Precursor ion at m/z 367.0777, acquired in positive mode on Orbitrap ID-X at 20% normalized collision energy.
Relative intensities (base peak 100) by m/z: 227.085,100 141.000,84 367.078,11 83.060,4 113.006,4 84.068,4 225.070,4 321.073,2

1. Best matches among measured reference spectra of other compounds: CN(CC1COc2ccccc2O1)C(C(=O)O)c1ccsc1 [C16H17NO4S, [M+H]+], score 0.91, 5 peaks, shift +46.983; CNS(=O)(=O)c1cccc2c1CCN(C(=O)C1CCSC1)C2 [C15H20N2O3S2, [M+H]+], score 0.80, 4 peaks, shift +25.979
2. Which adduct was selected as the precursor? [M+H]+
3. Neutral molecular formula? C16H18N2O4S2
4. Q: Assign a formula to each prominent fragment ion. 227.085 C10H15N2O2S+, 141.000 C6H5O2S+, 83.060 C4H7N2+
5. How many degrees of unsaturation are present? 9
6. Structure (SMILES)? N1(S(=O)(=O)c2ccccc2)CCN(C(C(=O)O)c2ccsc2)CC1
